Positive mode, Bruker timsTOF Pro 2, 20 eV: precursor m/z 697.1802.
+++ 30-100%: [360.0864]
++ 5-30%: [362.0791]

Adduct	[2M+Na]+
Formula	C14H18F3NO3S
